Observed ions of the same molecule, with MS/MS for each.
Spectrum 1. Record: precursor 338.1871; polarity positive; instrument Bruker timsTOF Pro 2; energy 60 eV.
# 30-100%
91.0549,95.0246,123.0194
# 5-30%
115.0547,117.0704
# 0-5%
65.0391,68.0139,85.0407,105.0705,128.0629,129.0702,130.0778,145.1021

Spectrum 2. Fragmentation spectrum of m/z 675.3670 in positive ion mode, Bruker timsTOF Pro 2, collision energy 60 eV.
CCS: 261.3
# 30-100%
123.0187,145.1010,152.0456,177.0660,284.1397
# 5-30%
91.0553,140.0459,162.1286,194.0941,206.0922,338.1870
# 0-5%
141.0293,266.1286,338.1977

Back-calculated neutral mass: 337.1798 from 338.1871 as [M+H]+; 337.1799 from 675.3670 as [2M+H]+.
Formula	C20H23N3O2
Fragments	from the [2M+H]+ precursor, 284.1397 C16H18N3O2+, 177.0660 C9H9N2O2+, 152.0456 C6H6N3O2+, 145.1010 C11H13+, 123.0187 C5H3N2O2+
Smiles	O=C(c1cnc(OCC2CC2)cn1)N1CCCC1Cc1ccccc1
